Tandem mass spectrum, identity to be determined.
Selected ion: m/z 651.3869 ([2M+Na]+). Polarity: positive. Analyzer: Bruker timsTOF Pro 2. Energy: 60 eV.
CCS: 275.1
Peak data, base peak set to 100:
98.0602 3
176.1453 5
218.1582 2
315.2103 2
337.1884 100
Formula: C19H26N2O2
Chemical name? 6-{2-oxo-2-[6-(propan-2-yl)-1,2,3,4-tetrahydroquinolin-1-yl]ethyl}piperidin-2-one
Putative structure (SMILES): CC(C)c1ccc2c(c1)CCCN2C(=O)CC1CCCC(=O)N1
